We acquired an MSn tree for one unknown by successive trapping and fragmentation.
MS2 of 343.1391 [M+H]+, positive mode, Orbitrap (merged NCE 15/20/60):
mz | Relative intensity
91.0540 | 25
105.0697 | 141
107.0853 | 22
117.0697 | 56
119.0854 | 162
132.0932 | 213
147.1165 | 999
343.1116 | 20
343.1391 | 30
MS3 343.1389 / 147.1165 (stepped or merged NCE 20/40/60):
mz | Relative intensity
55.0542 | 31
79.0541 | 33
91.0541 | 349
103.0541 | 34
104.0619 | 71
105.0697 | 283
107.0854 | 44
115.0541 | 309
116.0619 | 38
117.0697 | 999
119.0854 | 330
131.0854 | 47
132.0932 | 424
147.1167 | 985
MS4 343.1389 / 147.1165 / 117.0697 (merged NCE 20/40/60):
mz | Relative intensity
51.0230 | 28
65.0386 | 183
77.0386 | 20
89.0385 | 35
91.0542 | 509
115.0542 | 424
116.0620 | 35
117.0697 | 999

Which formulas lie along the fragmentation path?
C18H20FN4S+, minus C7H5FN4S gives C11H15+, minus C2H6 gives C9H9+
Question: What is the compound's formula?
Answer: C18H19FN4S
Question: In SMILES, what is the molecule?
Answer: CC(C)(C)c1ccc(CSc2nnnn2-c2ccccc2F)cc1
Question: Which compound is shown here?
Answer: Tetrazole, 1-(2-fluorophenyl)-5-[4-(1,1-dimethylethyl)benzylthio]-
